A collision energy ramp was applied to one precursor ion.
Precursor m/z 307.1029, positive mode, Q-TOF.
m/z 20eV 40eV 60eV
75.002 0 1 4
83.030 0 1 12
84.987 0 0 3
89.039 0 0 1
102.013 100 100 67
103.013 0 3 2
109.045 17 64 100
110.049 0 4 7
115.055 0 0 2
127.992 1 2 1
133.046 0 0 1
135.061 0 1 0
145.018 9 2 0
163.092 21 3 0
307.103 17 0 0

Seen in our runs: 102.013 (C2H4N3S+) tops the low-energy scan, 109.045 (C7H6F+) tops the high-energy scan.
{"adduct": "[M+H]+", "fragments": "163.092 C11H12F+; 109.045 C7H6F+; 102.013 C2H4N3S+", "formula": "C14H15FN4OS", "smiles": "O=C(Nc1nncs1)NC(c1ccc(F)cc1)C1CCC1", "name": "1-[cyclobutyl(4-fluorophenyl)methyl]-3-(1,3,4-thiadiazol-2-yl)urea"}
